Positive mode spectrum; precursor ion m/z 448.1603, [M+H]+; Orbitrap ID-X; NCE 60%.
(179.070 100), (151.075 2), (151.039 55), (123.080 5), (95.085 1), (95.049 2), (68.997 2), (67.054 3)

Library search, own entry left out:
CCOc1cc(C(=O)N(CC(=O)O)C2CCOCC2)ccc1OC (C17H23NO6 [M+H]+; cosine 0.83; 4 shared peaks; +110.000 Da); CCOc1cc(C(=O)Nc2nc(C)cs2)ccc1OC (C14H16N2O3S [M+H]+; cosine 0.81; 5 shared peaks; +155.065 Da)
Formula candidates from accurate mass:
C22H25NO9 (+0.2 ppm), C14H27ClFN5O8 (-0.4 ppm), C13H24F3N7O5S (+4.1 ppm); 108 CHNOPSFCl formulas within 5 ppm
What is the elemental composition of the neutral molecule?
C22H25NO9
Can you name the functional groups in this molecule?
carboxylic acid, ester, amide, phenol, alcohol, benzene ring
Which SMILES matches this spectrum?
Cc1cc(OC(=O)c2c(C)c(C)c(O)c(C)c2O)cc(O)c1C(=O)NC(C(=O)O)C(C)O
